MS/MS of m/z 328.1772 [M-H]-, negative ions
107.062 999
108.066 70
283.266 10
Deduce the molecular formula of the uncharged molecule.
C17H23N5O2
Which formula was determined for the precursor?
C17H22N5O2-
Which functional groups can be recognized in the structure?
urea, pyridine, pyrazole
What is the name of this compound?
3-[(2R,3S)-2-(1-ethyl-1H-pyrazol-4-yl)oxan-3-yl]-1-(5-methylpyridin-3-yl)urea
Identify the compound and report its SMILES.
CCn1cc(C2OCCCC2NC(=O)Nc2cncc(C)c2)cn1
Which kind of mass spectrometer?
Bruker timsTOF Pro 2
Energy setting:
40 eV
CCS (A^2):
183.9
